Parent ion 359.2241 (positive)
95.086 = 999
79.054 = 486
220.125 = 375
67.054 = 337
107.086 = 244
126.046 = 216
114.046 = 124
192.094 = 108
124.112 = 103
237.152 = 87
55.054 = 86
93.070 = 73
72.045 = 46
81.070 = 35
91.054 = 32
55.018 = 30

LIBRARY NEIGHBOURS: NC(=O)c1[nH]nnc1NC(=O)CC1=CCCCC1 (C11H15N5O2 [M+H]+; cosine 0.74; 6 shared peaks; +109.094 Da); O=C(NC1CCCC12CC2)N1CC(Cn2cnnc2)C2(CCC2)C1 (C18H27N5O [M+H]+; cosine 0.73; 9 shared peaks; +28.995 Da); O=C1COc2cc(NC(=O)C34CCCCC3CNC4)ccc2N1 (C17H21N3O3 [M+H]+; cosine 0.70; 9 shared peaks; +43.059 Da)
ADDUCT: [M+H]+
FORMULA: C20H27FN4O
FRAGMENTS: 220.125 C12H15FN3+; 95.086 C7H11+; 79.054 C6H7+
RDBE: 9
SMILES: n1cnc(F)cc1N1CCCC2(NC(=O)C3CC4CCCC43)CCCC12
INSTRUMENT: Orbitrap ID-X
COLLISION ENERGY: NCE 60%
